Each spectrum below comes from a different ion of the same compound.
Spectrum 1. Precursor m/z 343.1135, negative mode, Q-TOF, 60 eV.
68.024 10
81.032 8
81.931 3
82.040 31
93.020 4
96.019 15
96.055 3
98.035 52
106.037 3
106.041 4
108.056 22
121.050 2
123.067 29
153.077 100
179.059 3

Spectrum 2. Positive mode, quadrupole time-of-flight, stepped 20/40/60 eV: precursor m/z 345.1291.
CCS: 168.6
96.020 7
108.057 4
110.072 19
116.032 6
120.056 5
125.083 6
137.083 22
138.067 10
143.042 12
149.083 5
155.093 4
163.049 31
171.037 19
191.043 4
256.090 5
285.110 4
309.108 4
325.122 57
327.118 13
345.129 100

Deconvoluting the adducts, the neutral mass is 344.1208 from 343.1135 as [M-H]-, 344.1218 from 345.1291 as [M+H]+.
1. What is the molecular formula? C13H15F3N6O2
2. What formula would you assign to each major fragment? from the [M-H]- precursor, 153.077 C6H9N4O-; 123.067 C5H7N4-; 108.056 C5H6N3-; 98.035 C3H4N3O-; 82.040 C3H4N3-
3. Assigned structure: Cc1cn(CC(=O)NC2CCOC2c2ncn[nH]2)nc1C(F)(F)F
